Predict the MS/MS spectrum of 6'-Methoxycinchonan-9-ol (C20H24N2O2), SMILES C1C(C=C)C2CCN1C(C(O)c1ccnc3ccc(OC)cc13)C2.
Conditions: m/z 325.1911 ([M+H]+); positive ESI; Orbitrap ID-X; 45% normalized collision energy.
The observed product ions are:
# Mass	Rel. Int.	annotation
79.0539	438	C6H7+
81.0696	999	C6H9+
82.0651	114	C5H8N+
110.0961	112	C7H12N+
160.0754	389	C10H10NO+
172.0757	488	C11H10NO+
173.0833	219	C11H11NO+
184.0756	497	C12H10NO+
186.0914	303	C12H12NO+
198.0911	255	C13H12NO+
251.1182	184	C16H15N2O+
253.1338	373	C16H17N2O+
264.1383	132	C18H18NO+
279.1497	157	C18H19N2O+
307.1807	584	C20H23N2O+
325.1912	699	C20H25N2O2+
